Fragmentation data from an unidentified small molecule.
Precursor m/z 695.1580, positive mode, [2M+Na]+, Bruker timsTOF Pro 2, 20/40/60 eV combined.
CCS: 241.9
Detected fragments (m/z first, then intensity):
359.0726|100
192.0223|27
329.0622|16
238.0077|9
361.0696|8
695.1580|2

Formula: C17H17FO4S
Smiles: O1COc2c(cc(F)cc2CS(=O)Cc2cccc(OC)c2)C1
